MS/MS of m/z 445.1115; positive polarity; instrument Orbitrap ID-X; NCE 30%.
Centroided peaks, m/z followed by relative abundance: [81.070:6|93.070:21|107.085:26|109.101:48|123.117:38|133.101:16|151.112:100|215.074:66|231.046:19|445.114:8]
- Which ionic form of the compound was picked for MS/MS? [M+H]+
- So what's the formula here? C20H26Cl2N2O3S
- Predicted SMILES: CC1(C)C2CCC1(CS(=O)(=O)N1CCN(c3cc(Cl)ccc3Cl)CC1)C(=O)C2
